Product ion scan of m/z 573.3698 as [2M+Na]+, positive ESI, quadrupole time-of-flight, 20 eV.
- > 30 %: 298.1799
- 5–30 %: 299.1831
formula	C14H26FNO3
precursor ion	C28H52F2N2NaO6+
